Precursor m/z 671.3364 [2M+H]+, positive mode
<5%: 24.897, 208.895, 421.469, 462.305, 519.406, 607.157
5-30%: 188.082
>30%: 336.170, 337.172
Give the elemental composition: C20H21N3O2
Annotated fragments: 336.170 C20H22N3O2+
Tentative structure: C(c1ccncc1)N(C(=O)c1cc2ccc(OCC)cc2[nH]1)C1CC1
Instrument: Bruker timsTOF Pro 2
Collision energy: 40 eV
CCS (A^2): 279.0
